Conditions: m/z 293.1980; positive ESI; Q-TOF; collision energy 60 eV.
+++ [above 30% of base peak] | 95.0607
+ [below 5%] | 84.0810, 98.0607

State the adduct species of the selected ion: [M+H]+
Neutral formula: C15H24N4O2
Which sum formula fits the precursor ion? C15H25N4O2+
Which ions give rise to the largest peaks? 95.0607 C5H7N2+
Sum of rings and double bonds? 6
Please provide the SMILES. COC1CC(C(=O)N2CCCC2)N(Cc2cnn(C)c2)C1
